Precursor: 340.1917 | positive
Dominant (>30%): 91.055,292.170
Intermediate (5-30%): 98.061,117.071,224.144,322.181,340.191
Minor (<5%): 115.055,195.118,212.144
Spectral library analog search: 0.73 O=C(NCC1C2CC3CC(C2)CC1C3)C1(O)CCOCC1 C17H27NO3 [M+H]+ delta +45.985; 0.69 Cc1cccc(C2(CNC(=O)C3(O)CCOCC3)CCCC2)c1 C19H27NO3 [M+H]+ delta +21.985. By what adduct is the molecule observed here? [M+H]+. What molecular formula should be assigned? C21H25NO3. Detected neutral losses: H2O (water) to 322.181. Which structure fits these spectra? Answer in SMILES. O=C(NCC(Cc1ccccc1)c1ccccc1)C1(O)CCOCC1. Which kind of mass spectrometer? Bruker timsTOF Pro 2. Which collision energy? stepped 20/40/60 eV. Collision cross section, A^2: 182.1.
